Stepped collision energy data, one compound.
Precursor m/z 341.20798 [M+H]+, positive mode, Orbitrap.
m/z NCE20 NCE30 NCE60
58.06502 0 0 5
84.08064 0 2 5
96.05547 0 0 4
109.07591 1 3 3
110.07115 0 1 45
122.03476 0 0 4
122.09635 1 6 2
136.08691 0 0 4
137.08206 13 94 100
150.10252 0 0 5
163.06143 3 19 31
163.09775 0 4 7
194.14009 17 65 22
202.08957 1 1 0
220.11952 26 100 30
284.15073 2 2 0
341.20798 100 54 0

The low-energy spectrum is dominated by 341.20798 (C18H25N6O+), the high-energy spectrum by 137.08206 (C6H9N4+).
What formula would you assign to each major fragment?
220.11952 C10H14N5O+; 194.14009 C9H16N5+; 163.06143 C7H7N4O+; 137.08206 C6H9N4+
Best-fit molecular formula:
C18H24N6O
Propose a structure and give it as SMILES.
CCc1ccccc1NC(=O)Nc1cc(N2CCN(C)CC2)ncn1
